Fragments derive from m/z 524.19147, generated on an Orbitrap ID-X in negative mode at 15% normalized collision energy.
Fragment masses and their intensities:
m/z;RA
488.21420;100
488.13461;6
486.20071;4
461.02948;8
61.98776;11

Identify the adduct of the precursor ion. [M+Cl]-
Formula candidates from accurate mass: C34H32ClN (-0.5 ppm), C19H35F3N3O6P (+1.0 ppm), C26H30F3N3O3 (-3.8 ppm), C23H36FNO7S (+4.9 ppm); 101 CHNOPSFCl formulas within 5 ppm
What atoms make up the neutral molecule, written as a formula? C26H30F3N3O3
Calculate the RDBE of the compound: 12
Structure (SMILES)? CC1CC(n2c(Nc3ccc(OC(F)(F)F)cc3)nc3cc(CCC(=O)O)ccc32)CC(C)(C)C1
